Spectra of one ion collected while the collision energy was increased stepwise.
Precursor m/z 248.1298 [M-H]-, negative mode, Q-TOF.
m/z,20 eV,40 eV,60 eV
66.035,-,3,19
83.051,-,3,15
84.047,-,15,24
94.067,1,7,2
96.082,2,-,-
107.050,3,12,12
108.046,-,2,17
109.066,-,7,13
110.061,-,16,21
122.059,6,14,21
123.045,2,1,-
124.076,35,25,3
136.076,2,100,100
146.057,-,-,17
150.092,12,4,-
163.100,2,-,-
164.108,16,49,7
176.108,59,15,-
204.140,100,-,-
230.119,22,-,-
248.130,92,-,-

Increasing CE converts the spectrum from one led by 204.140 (C13H18NO-) to one led by 136.076 (C8H10NO-).
Suggest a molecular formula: C14H19NO3. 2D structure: C=C1CC(C)(C(=O)NC2CC2C2CC2C(=O)O)C1. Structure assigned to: (1RS,1'RS&,2RS,2'RS&)-2'-(1-methyl-3-methylidenecyclobutaneamido)-[1,1'-bi(cyclopropane)]-2-carboxylic acid.
